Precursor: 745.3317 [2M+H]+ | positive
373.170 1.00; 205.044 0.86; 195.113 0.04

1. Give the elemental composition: C19H24N4O2S
2. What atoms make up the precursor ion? C38H49N8O4S2+
3. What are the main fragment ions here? 205.044 C10H9N2OS+
4. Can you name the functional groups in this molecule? amide, lactam, piperidine, thiazole
5. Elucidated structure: Cc1cc(C(=O)N2CCC3(CCN(C)C3=O)CC2)c(C)n1-c1nccs1
6. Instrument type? Bruker timsTOF Pro 2
7. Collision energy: stepped 20/40/60 eV
8. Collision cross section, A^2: 273.8
